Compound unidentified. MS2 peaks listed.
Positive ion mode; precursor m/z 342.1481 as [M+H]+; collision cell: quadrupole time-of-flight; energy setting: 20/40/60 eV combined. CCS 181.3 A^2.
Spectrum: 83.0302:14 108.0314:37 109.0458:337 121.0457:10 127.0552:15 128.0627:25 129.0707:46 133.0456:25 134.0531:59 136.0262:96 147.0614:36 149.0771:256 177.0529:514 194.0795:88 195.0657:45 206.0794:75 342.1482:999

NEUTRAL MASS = 341.1400
PRECURSOR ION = C16H17FN7O+
FRAGMENTS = 206.0794 C7H8N7O+, 194.0795 C6H8N7O+, 177.0529 C6H5N6O+, 149.0771 C10H10F+, 147.0614 C10H8F+, 134.0531 C9H7F+, 109.0458 C7H6F+
DIAGNOSTIC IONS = 109.0458 = fluorobenzyl
FORMULA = C16H16FN7O
RDBE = 12
GROUPS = amide; benzene ring; pyrrolidine; aryl fluoride
SMILES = Cc1nc(C(=O)N2CCCC2c2cccc(F)c2)nn1-c1nnc[nH]1
